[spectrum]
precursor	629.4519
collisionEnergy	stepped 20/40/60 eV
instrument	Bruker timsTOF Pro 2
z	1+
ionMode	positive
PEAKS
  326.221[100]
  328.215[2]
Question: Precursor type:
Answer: [2M+Na]+
Question: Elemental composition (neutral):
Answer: C18H29N3O
Question: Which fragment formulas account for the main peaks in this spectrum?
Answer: 326.221 C18H29N3NaO+
Question: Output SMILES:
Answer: Cc1ccccc1NC1CCN(CC(=O)NCC(C)C)CC1
Question: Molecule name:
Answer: 2-{4-[(2-methylphenyl)amino]piperidin-1-yl}-N-(2-methylpropyl)acetamide
